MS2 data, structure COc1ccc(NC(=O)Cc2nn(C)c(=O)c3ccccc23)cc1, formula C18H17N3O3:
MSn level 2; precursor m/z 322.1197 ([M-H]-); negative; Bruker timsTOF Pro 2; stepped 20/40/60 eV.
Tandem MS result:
strong (>30%): 173.073 [C10H9N2O-]
medium (5-30%): 102.035 [C7H4N-] 158.049 [C9H6N2O-]
weak (<5%): 145.077 [C9H9N2-]
CCS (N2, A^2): 194.2
